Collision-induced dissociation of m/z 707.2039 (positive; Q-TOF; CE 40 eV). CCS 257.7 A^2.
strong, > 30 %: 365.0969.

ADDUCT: [2M+Na]+
FORMULA: C15H22N2O3S2
